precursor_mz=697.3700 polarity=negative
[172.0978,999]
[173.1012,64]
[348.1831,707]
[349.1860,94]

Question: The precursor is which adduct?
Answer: [2M-H]-
Question: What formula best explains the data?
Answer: C19H27NO5
Question: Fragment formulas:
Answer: 348.1831 C19H26NO5-, 172.0978 C8H14NO3-
Question: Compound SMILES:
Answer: CC(C)Oc1ccccc1CC(=O)N(CCC(=O)O)C1CCOCC1
Question: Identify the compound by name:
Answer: 3-[N-(oxan-4-yl)-2-[2-(propan-2-yloxy)phenyl]acetamido]propanoic acid
Question: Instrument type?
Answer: Bruker timsTOF Pro 2
Question: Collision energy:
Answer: 20/40/60 eV combined
Question: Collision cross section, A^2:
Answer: 266.6
